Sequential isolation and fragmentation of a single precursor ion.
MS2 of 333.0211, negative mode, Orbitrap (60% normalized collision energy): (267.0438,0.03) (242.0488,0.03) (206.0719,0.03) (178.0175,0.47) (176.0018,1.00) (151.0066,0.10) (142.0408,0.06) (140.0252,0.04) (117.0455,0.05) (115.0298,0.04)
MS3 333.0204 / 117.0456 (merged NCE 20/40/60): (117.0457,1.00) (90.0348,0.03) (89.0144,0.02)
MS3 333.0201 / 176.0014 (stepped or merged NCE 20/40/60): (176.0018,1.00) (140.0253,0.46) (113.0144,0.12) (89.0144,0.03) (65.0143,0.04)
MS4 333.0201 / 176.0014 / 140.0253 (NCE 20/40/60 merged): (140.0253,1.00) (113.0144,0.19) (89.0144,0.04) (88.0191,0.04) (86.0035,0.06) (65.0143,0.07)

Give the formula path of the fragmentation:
C14H10ClN4O2S-, minus C6H7NO2S gives C8H3ClN3-, minus ClH gives C8H2N3-
Question: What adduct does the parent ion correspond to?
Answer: [M-H]-
Question: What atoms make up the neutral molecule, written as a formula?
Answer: C14H11ClN4O2S
Question: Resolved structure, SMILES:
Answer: c1ccc2nc(NS(=O)(=O)c3ccc(N)cc3)cnc2c1Cl
Question: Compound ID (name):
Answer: Chlorsulfaquinoxaline
